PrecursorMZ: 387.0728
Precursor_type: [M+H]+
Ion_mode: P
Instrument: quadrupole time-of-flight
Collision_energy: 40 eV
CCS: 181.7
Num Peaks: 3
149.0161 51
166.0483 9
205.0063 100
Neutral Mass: 386.0645
Candidate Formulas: C14H15ClF4N2O4 (-0.3 ppm), C17H14ClF3N2O3 (+2.6 ppm), C12H20ClF5N2S2 (-5.5 ppm); 205 CHNOPSFCl formulas within 10 ppm
Formula: C17H14ClF3N2O3
Fragments: 166.0483 C6H7F3NO+
Smiles: c1(Cl)ccccc1-c1ccc(C(=O)N2CC(C(N)=O)C(C(F)(F)F)C2)o1
Name: (3S,4S)-1-[5-(2-chlorophenyl)furan-2-carbonyl]-4-(trifluoromethyl)pyrrolidine-3-carboxamide
